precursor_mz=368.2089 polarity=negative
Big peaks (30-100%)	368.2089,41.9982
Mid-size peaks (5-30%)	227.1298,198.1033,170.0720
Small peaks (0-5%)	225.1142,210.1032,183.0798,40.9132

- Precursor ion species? [M-H]-
- Molecular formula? C20H27N5O2
- Label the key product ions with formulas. 227.1298 C13H15N4-; 198.1033 C12H12N3-; 183.0798 C11H9N3-; 170.0720 C10H8N3-; 41.9982 CNO-
- Precursor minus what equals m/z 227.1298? C7H11NO2
- Substructure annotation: urea; benzene ring; piperidine
- Molecular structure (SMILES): CN(C(=O)N1CCC(c2nc(-c3ccccc3)n[nH]2)CC1)C1CCOCC1
- What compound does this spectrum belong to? N-methyl-N-(oxan-4-yl)-4-(3-phenyl-1H-1,2,4-triazol-5-yl)piperidine-1-carboxamide
- MS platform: Orbitrap ID-X
- Collision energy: stepped or merged NCE 20/60
